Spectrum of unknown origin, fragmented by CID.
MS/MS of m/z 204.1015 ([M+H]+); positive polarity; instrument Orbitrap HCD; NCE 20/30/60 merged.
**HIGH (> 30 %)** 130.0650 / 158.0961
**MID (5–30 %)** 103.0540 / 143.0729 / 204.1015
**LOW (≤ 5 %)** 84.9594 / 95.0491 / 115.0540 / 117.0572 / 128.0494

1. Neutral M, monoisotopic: 203.0946
2. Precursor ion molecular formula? C12H14NO2+
3. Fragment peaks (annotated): 158.0961 C11H12N+; 143.0729 C10H9N+; 130.0650 C9H8N+
4. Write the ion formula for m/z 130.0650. C9H8N+
5. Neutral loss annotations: CH2O2 (formic acid (or H2O + CO)) to 158.0961; C3H6O2 (C3H6O2 (methyl acetate or propionic acid)) to 130.0650
6. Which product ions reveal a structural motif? 130.0650 = indolylmethyl (quinolinium)
7. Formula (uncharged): C12H13NO2
8. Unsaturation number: 7
9. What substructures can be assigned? carboxylic acid, benzene ring, indole
10. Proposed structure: CCn1cc(CC(=O)O)c2ccccc21
